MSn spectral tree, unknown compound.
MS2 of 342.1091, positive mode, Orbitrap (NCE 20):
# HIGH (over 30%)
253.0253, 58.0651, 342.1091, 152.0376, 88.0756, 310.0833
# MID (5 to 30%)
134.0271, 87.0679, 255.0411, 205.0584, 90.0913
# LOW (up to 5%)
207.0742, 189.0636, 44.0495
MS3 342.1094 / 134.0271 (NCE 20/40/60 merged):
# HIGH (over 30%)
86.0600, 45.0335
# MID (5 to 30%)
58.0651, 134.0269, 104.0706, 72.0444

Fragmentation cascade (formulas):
C12H19F3N3O3S+, minus C8H11F3N2O gives C4H8NO2S+
Q: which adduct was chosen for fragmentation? [M+H]+
Neutral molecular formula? C12H18F3N3O3S
Structure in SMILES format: CCNc1ncc(S(=O)(=O)N(C)CCOC)cc1C(F)(F)F
